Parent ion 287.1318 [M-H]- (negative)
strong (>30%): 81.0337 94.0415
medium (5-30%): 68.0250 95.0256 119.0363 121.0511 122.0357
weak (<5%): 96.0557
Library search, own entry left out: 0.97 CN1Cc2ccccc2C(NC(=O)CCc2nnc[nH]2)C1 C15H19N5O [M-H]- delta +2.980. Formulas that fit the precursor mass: C15H17FN4O (+1.5 ppm), C10H17F5N4 (+6.0 ppm), C15H20N4S (-6.2 ppm); 23 CHNOPSFCl formulas within 10 ppm. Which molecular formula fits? C15H17FN4O. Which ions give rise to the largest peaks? 122.0357 C5H4N3O-; 121.0511 C5H5N4-; 119.0363 C5H3N4-; 94.0415 C4H4N3-; 81.0337 C5H5O-. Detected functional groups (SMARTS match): amide, benzene ring, aryl fluoride. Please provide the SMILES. Fc1ccc2c(c1)C(NC(=O)CCc1nnc[nH]1)CCC2. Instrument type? Bruker timsTOF Pro 2. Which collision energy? 60 eV. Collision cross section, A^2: 166.1.
